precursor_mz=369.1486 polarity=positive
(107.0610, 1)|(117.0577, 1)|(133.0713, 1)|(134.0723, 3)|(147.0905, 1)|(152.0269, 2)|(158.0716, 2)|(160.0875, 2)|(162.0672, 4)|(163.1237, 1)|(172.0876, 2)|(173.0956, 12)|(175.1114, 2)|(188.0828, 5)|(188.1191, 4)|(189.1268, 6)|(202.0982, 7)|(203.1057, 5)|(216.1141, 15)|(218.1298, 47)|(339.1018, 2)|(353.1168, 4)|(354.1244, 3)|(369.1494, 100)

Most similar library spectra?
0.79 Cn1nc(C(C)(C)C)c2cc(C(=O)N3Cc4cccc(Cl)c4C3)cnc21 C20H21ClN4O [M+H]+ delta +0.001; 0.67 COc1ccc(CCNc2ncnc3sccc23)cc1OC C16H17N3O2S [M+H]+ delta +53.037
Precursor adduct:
[M+H]+
Which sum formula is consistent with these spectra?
C20H21ClN4O
Main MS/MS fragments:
353.1168 C19H18ClN4O+; 202.0982 C11H12N3O+; 188.1191 C11H14N3+
Can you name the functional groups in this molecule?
amide; benzene ring; pyridine; pyrazole; aryl chloride
Please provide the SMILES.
Cn1nc(C(C)(C)C)c2cc(C(=O)N3CCc4cc(Cl)ccc43)cnc21
Compound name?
1-{3-tert-butyl-1-methyl-1H-pyrazolo[3,4-b]pyridine-5-carbonyl}-5-chloro-2,3-dihydro-1H-indole
Instrument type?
Bruker timsTOF Pro 2
Collision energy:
20/40/60 eV combined
Collision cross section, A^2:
193.6
